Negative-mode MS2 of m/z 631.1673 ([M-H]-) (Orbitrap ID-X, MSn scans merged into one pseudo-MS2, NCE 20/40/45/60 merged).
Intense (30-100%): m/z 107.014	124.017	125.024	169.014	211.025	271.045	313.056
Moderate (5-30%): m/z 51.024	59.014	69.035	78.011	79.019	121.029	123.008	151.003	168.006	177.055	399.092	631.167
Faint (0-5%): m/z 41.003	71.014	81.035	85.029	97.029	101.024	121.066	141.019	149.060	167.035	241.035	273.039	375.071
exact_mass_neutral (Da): 632.1741
Neutral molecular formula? C30H32O15
Unsaturation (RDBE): 15
What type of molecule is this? Lipids and lipid-like molecules > Prenol lipids
Canonical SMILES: CC12CC3(O)OC(O1)C1(COC(=O)c4ccccc4)C3CC21OC1OC(COC(=O)c2cc(O)c(O)c(O)c2)C(O)C(O)C1O
What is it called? galloylpaeoniflorin
Taxonomic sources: Paeonia lactiflora, Paeonia suffruticosa and others
